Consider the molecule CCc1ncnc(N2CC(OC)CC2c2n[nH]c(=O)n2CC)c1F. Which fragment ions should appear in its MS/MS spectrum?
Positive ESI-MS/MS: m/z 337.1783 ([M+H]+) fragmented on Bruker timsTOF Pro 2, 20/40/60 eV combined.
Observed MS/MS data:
• 126.0593  0.11
• 136.0517  0.13
• 154.0784  0.09
• 164.0830  0.11
• 166.0785  0.09
• 183.0813  0.23
• 198.1046  0.29
• 337.1787  1.00
